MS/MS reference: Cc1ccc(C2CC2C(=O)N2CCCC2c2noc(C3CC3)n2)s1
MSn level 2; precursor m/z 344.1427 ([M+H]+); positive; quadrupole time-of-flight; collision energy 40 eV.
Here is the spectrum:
MAJOR	132.057 137.042 147.027 150.014 165.037
MODERATE	70.065 97.011 103.055 121.065 131.050 139.038
MINOR	122.019 135.027 152.010 180.113
CCS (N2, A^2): 184.2
